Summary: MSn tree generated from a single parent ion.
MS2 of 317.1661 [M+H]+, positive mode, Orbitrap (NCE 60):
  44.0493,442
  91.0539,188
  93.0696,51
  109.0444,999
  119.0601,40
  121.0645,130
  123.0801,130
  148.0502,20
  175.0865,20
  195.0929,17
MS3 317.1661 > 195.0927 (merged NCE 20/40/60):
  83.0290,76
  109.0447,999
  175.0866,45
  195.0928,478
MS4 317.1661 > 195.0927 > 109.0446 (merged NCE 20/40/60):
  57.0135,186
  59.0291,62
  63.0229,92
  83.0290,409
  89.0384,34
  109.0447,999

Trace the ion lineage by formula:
C18H22FN2O2+ -(C8H10O)-> C10H12FN2O+ -(C3H6N2O)-> C7H6F+
{"formula": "C18H21FN2O2", "smiles": "Cc1cc(C)cc(OCCNC(=O)NCc2ccc(F)cc2)c1"}
